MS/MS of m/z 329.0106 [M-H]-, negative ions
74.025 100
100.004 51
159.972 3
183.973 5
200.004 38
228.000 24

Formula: C13H12Cl2N2O4
Fragments: 228.000 C10H8Cl2NO-, 200.004 C9H8Cl2N-, 183.973 C8H4Cl2N-, 100.004 C3H2NO3-, 74.025 C2H4NO2-
Diagnostic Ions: 74.025 = glycinate
Groups: carboxylic acid, amide, lactam, benzene ring, aryl chloride
Smiles: O=C(O)CNC(=O)C1CCN(c2ccc(Cl)c(Cl)c2)C1=O
Instrument: Bruker timsTOF Pro 2
Collision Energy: 40 eV
Ccs: 172.2
